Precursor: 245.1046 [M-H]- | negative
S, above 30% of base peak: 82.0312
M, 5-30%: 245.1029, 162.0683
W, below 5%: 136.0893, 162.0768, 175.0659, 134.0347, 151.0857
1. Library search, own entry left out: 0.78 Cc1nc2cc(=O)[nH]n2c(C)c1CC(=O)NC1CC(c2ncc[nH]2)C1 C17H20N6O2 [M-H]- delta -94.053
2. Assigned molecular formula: C12H14N4O2
3. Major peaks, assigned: 162.0683 C8H8N3O-; 136.0893 C7H10N3-; 82.0312 C4H4NO-
4. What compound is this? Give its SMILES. Cc1cc(C2CCCN2C(=O)c2cc[nH]n2)no1
5. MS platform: Bruker timsTOF Pro 2
6. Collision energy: 20 eV
7. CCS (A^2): 158.4
